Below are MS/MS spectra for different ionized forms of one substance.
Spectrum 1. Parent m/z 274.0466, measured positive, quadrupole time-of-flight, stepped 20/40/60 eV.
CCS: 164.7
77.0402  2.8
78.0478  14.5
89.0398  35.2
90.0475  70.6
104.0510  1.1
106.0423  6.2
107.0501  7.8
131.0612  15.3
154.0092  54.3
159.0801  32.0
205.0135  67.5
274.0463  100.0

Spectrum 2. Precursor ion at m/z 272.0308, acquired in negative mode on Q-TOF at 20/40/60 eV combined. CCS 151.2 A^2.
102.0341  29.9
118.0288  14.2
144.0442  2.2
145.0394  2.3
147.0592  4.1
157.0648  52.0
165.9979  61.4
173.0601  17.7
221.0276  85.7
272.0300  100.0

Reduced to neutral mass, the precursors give 273.0393 from 274.0466 as [M+H]+; 273.0381 from 272.0308 as [M-H]-.
{"formula": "C10H9F2N3O2S", "fragments": "from the [M-H]- precursor, 221.0276 C9H7N3O2S-, 157.0648 C9H7N3-", "smiles": "O=S(=O)(c1ccc(Cn2cncn2)cc1)C(F)F", "name": "1-[(4-difluoromethanesulfonylphenyl)methyl]-1H-1,2,4-triazole"}
